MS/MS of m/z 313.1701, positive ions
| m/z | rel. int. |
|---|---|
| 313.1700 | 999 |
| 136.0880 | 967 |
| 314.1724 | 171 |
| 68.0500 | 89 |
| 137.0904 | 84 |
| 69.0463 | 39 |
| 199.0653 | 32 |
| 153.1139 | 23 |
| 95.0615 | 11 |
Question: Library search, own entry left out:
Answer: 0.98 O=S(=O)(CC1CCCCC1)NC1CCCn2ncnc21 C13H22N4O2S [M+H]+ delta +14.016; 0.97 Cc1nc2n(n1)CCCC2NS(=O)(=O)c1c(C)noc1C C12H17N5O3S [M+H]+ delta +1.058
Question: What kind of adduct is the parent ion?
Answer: [M+H]+
Question: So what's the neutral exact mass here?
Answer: 312.1620
Question: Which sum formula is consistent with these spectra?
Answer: C14H24N4O2S
Question: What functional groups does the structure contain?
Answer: sulfonamide
Question: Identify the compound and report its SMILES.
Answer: Cc1nc2n(n1)CCCC2NS(=O)(=O)CC1CCCCC1
Question: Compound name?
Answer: 1-cyclohexyl-N-{2-methyl-5H,6H,7H,8H-[1,2,4]triazolo[1,5-a]pyridin-8-yl}methanesulfonamide
Question: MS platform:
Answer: Bruker timsTOF Pro 2
Question: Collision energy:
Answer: 20/40/60 eV combined
Question: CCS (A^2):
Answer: 176.3
